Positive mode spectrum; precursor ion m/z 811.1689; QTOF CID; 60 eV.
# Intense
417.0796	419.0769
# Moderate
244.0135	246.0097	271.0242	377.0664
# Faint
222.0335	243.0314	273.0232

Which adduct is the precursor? [2M+Na]+
Give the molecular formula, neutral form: C19H17ClF2N2O3
Product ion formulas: 377.0664 C19H15ClN2NaO3+
What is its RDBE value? 11
Translate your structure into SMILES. O=C(NCc1ccccc1OC(F)F)c1ccc(Cl)cc1N1CCCC1=O
